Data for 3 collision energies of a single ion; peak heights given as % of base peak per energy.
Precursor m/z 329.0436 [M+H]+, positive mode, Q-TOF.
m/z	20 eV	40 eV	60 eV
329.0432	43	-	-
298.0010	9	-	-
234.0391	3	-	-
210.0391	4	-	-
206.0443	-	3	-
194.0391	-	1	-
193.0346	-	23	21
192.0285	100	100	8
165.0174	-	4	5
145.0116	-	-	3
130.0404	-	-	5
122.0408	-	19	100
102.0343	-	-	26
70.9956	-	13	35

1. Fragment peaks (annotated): 192.0285 C10H7FNS+
2. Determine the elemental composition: C13H13FN2O3S2
3. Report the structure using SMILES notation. CNC(=O)CS(=O)(=O)Cc1csc(-c2ccccc2F)n1
